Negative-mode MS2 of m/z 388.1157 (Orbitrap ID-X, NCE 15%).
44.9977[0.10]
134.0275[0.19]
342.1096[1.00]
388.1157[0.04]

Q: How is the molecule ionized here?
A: [M+HCOO]-
Q: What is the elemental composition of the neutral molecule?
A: C12H20F3N3O3S
Q: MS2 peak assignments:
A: 342.1096 C12H19F3N3O3S-; 134.0275 C4H8NO2S-
Q: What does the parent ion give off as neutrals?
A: CH2O2 (formic acid from the adduct) to 342.1096
Q: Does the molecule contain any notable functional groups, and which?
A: sulfone, tertiary amine, urea, pyrrolidine, trifluoromethyl
Q: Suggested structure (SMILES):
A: O=C(NCC1CCN(CC(F)(F)F)C1)N1CCS(=O)(=O)CC1
